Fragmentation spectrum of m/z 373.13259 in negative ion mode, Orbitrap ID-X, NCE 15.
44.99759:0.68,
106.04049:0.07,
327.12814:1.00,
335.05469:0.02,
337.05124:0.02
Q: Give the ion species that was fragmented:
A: [M+HCOO]-
Q: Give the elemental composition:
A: C17H20N4OS
Q: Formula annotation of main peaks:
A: 327.12814 C17H19N4OS-; 106.04049 C5H4N3-
Q: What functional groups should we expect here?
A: amide, thiophene, imidazole, pyrazole
Q: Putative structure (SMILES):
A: O=C(NCCn1ccn2nccc12)C1(c2cccs2)CCCC1
